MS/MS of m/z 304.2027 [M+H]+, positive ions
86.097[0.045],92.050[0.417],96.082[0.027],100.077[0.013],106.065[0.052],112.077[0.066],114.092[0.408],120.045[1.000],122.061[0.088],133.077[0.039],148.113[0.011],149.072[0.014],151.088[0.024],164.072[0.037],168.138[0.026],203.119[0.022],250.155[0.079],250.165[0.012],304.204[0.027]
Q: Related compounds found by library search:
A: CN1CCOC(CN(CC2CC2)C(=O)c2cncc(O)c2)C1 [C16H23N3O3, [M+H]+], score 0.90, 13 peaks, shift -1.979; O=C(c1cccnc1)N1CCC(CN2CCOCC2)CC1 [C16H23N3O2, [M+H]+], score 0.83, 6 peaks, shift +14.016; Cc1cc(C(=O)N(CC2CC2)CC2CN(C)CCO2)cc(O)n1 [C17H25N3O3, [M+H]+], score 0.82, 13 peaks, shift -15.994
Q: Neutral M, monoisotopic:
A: 303.1947
Q: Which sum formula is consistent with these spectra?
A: C17H25N3O2
Q: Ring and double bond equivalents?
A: 7
Q: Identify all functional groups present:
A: amide; tertiary amine; pyridine; morpholine
Q: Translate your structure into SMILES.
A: Cc1ccc(C(=O)N(CC2CC2)CC2CN(C)CCO2)cn1
Q: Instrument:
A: Bruker timsTOF Pro 2
Q: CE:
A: 40 eV
Q: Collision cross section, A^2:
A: 172.7
